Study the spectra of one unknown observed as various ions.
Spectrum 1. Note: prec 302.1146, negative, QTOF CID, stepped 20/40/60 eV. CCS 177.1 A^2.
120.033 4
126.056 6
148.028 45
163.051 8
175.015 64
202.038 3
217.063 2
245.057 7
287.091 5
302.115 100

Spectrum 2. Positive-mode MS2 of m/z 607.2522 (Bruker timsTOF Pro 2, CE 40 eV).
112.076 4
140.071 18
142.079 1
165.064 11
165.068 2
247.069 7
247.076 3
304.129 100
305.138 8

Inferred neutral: 303.1219 from 302.1146 as [M-H]-, 303.1225 from 607.2522 as [2M+H]+
Which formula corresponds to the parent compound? C15H17N3O4
Which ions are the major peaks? from the [M-H]- precursor, 245.057 C12H9N2O4-; 175.015 C8H3N2O3-; 163.051 C8H7N2O2-; 148.028 C7H4N2O2-; 126.056 C6H8NO2-
Report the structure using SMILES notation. CCN1CC(C(=O)Nc2ccc3c(c2)oc(=O)n3C)CC1=O
